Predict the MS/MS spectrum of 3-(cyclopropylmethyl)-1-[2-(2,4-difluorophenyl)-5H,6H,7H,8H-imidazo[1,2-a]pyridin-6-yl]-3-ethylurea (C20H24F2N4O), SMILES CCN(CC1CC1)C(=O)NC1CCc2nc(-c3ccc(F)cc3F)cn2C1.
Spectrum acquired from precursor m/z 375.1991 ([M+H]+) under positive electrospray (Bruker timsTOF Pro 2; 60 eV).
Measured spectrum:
mz,intensity
127.036,12
139.036,11
153.039,3
154.047,19
166.047,5
193.058,46
194.065,58
206.078,2
207.074,15
218.066,10
219.073,6
220.080,4
231.073,14
233.089,82
276.095,100
Collision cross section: 191.5
